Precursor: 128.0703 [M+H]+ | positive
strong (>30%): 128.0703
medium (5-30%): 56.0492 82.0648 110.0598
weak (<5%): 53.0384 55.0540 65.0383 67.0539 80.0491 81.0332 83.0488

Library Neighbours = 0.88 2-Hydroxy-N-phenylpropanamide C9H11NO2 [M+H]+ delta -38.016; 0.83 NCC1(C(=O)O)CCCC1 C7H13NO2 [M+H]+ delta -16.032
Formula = C6H9NO2
Neutral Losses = H2O (water) to 110.0598, CH2O2 (formic acid (or H2O + CO)) to 82.0648, C2H5NO2 (glycine) to 53.0384
Smiles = C1NC2(C(=O)O)CC1C2
Instrument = Orbitrap ID-X
Collision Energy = NCE 20
